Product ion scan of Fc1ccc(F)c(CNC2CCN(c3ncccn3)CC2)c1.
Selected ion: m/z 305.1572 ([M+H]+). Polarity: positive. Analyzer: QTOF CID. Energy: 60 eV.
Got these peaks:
| m/z | rel. int. |
|---|---|
| 79.0294 | 57 |
| 81.0451 | 18 |
| 94.0404 | 4 |
| 96.0562 | 4 |
| 106.0404 | 9 |
| 107.0609 | 8 |
| 108.0559 | 100 |
| 120.0561 | 12 |
| 127.0355 | 9 |
| 133.0638 | 5 |
| 134.0714 | 71 |
| 146.0709 | 6 |
